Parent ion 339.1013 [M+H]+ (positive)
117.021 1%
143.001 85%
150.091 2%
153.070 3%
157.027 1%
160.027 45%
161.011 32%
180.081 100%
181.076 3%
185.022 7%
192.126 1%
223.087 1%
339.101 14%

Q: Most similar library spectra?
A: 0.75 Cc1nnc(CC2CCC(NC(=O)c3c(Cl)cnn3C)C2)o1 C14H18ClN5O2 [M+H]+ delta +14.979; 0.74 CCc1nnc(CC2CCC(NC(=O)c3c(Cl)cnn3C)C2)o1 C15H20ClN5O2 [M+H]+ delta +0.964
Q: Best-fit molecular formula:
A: C18H15ClN4O
Q: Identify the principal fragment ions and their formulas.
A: 180.081 C13H10N+, 160.027 C5H7ClN3O+, 143.001 C5H4ClN2O+
Q: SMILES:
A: O=C(NN=Cc1ccc2c3c(cccc13)CC2)c1nn(C)cc1Cl
Q: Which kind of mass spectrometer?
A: Orbitrap ID-X
Q: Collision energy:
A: NCE 30
